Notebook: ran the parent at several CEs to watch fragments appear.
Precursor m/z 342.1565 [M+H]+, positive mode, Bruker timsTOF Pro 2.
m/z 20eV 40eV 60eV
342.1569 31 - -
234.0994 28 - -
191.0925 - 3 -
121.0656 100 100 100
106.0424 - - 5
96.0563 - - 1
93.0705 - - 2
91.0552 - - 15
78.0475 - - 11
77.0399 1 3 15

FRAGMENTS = 234.0994 C10H12N5O2+, 121.0656 C8H9O+, 91.0552 C7H7+, 78.0475 C6H6+, 77.0399 C6H5+
FORMULA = C17H19N5O3
SMILES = C=CCn1c(NCc2ccc(OC)cc2)nc2c1c(=O)[nH]c(=O)n2C
